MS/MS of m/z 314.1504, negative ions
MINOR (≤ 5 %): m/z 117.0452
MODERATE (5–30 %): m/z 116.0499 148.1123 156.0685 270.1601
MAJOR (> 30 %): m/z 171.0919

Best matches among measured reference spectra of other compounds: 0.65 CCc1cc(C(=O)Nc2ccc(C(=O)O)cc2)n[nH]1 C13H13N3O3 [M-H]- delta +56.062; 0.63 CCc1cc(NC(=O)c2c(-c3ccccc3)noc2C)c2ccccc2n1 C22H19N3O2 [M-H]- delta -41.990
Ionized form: [M-H]-
MONOISOTOPIC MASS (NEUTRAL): 315.1583
Provide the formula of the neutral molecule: C17H21N3O3
Annotate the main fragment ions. 270.1601 C16H20N3O-; 148.1123 C10H14N-; 117.0452 C7H5N2-; 116.0499 C8H6N-
Which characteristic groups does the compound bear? amide; piperidine; furan
Connectivity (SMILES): n1nc(C)ccc1OC1CCCN(C(=O)c2cc(C)oc2C)C1
MS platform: Orbitrap ID-X
CE: NCE 30%
